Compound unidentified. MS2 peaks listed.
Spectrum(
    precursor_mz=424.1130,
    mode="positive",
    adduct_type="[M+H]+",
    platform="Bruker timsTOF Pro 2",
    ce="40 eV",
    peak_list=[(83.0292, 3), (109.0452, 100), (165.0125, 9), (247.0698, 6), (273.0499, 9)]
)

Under [M+H]+, neutral M equals 424.1130 - 1.0073 = 423.1057 Da.
Even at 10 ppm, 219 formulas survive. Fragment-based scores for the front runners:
C20H12F3N7O +0.4 ppm, 100%
C16H17F4N3O6 +0.9 ppm, 100%
C22H18FN3O3S +1.0 ppm, 100%
Tied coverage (C22H18FN3O3S / C20H12F3N7O). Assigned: C22H18FN3O3S | +1.0 ppm | RDBE 15
Proposed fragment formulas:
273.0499 C14H10FN2OS+, loss of C8H9NO2
247.0698 C13H12FN2S+, loss of C9H7NO3
109.0452 C7H6F+, loss of C15H13N3O3S; fluorobenzyl
Fragment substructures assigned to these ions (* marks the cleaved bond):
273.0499 *C(=O)c1cc2c(C)nn(Cc3ccc(F)cc3)c2s1
247.0698 *c1cc2c(C)nn(Cc3ccc(F)cc3)c2s1
109.0452 *Cc1ccc(F)cc1
Confirmed: Cc1nn(Cc2ccc(F)cc2)c2sc(C(=O)NC(C(=O)O)c3ccccc3)cc12 (C22H18FN3O3S).
